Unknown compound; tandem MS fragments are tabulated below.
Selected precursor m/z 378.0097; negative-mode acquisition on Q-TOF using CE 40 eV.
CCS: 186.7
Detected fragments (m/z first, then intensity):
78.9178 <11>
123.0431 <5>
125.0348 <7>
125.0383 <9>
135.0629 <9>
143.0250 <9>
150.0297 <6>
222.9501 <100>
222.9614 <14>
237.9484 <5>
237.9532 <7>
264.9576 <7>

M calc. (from [M-H]-): 378.0097 + 1.0073 = 379.0170 Da
Elemental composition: C15H14BrN3O4, +0.5 ppm, RDBE 10.
Assigned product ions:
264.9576 C10H6BrN2O2-, loss of C5H7NO2
222.9501 C8H4BrN2O-, loss of C7H9NO3
150.0297 C6H4N3O2-, loss of C9H9BrO2
143.0250 C8H3N2O-, loss of C7H10BrNO3
78.9178 Br-, loss of C15H13N3O4; bromide
Proposed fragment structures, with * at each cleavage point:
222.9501 *c1noc(-c2cccc(Br)c2)n1
143.0250 *c1cccc(-c2nc(*)no2)c1
Verdict: C1CC(C(=O)O)(C(=O)NCc2noc(-c3cccc(Br)c3)n2)C1 (formula C15H14BrN3O4).
